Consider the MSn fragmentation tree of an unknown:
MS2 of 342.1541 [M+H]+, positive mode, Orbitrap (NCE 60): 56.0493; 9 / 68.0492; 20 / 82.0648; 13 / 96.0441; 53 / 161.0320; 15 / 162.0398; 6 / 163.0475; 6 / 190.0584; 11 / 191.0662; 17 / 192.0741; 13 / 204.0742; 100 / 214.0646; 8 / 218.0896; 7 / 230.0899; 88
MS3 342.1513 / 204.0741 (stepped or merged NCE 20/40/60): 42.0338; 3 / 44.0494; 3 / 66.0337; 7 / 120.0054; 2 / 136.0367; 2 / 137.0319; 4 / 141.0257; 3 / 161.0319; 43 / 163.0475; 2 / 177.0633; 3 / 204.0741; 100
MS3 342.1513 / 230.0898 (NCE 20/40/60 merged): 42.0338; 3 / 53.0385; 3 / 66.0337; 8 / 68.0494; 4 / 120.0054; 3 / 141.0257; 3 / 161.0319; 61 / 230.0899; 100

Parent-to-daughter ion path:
C15H19F3N5O+, minus C7H10N2O gives C8H9F3N3+
C15H19F3N5O+, minus C5H8N2O gives C10H11F3N3+
formula: C15H18F3N5O
smiles: Cc1cc(CN2CCN(c3cc(C(F)(F)F)nc(C)n3)CC2)on1
